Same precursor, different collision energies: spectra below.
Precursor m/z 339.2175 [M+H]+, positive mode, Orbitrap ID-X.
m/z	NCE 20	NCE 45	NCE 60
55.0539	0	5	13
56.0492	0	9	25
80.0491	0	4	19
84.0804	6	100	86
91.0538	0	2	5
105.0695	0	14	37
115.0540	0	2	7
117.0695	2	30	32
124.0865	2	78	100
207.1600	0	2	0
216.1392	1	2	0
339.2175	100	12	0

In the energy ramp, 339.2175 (C20H27N4O+) starts as the base peak and 124.0865 (C6H10N3+) ends as it.
fragments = 124.0865 C6H10N3+; 117.0695 C9H9+; 105.0695 C8H9+; 84.0804 C5H10N+; 80.0491 C5H6N+; 56.0492 C3H6N+; 55.0539 C4H7+
formula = C20H26N4O
smiles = Cc1cc(N(C)C2CCN(C(=O)CCc3ccccc3)CC2)ncn1
